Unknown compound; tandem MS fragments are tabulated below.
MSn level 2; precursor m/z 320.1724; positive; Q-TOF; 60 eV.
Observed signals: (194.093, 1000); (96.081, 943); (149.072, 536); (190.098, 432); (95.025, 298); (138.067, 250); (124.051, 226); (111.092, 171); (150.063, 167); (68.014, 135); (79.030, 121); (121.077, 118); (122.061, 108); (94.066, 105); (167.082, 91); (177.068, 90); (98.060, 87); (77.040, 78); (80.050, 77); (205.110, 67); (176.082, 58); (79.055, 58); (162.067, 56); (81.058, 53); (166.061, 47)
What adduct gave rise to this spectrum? [M+H]+. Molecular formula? C15H21N5O3. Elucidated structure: CCOc1cc(N2CCCC(O)(Cc3nc(C)no3)C2)ncn1. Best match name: 1-(6-ethoxypyrimidin-4-yl)-3-[(3-methyl-1,2,4-oxadiazol-5-yl)methyl]piperidin-3-ol.
